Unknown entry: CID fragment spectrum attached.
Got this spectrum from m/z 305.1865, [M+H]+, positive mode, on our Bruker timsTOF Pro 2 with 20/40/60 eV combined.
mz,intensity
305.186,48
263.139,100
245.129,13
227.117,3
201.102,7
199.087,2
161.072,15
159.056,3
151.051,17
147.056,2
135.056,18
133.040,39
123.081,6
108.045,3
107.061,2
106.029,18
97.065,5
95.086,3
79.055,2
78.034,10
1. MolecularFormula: C17H24N2O3
2. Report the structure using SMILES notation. CC(C)OC(=O)c1cccnc1N1CCC2OCCCC2C1
